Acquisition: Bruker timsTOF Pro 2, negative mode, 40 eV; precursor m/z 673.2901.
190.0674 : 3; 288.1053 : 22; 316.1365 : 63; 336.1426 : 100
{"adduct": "[2M-H]-", "formula": "C18H21F2NO3", "precursor_ion": "C36H41F4N2O6-", "fragments": "190.0674 C11H9FNO-", "smiles": "O=C(O)C1CCC(NC(=O)C2(c3c(F)cccc3F)CCC2)CC1", "name": "4-[1-(2,6-difluorophenyl)cyclobutaneamido]cyclohexane-1-carboxylic acid"}
